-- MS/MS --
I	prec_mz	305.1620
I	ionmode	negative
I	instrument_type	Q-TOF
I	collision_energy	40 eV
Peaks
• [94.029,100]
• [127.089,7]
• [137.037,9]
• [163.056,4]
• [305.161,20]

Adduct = [M-H]-
Neutral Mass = 306.1692
Precursor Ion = C15H21N4O3-
Fragments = 137.037 C6H5N2O2-; 127.089 C6H11N2O-; 94.029 C5H4NO-
Formula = C15H22N4O3
Rdbe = 7
Groups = amide; phenol; tertiary amine; pyridine; piperidine
Smiles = NC(=O)C1CCN(CCCNC(=O)c2ccc(O)nc2)CC1
